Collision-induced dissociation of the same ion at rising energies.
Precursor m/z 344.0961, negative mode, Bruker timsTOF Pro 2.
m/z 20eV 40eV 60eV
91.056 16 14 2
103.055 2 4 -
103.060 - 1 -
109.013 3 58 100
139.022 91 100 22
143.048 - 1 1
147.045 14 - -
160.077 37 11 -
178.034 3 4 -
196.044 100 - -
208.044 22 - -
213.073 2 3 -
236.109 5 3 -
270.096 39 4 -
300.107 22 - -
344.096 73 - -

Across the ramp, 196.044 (C9H10NO2S-) is the base peak at the low end and 109.013 (C6H5S-) at the high end.
Question: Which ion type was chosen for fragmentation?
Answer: [M-H]-
Question: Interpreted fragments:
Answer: 300.107 C17H18NO2S-; 270.096 C16H16NOS-; 208.044 C10H10NO2S-; 196.044 C9H10NO2S-; 160.077 C10H10NO-; 147.045 C9H7O2-; 139.022 C7H7OS-; 109.013 C6H5S-
Question: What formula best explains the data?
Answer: C18H19NO4S
Question: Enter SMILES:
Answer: CN(C(=O)c1cc2c(s1)CCOC2)C(Cc1ccccc1)C(=O)O
